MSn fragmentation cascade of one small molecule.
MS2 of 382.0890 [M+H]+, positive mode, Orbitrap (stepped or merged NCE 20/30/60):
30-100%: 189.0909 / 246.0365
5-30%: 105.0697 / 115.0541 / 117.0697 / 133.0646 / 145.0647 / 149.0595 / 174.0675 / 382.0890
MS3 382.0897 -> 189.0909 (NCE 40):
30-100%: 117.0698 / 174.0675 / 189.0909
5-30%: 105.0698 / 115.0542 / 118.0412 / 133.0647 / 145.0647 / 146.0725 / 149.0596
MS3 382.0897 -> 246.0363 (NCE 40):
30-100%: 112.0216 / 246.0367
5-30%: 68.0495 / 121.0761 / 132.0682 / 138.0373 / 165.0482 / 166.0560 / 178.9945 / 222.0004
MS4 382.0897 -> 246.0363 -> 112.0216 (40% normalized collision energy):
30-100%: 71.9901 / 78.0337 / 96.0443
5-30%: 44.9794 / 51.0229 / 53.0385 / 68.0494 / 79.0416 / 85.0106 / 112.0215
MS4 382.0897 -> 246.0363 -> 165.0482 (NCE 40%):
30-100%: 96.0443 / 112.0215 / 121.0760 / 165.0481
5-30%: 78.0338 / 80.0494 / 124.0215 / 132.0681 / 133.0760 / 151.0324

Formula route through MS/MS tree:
C16H20N3O4S2+ -(C4H7N3O2S2)-> C12H13O2+
C16H20N3O4S2+ -(C8H8O2)-> C8H12N3O2S2+ -(H3NO2S)-> C8H9N2S+
FORMULA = C16H19N3O4S2
SMILES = Cc1nc(N2CCCC2c2ccc3c(c2)OCCO3)sc1S(N)(=O)=O
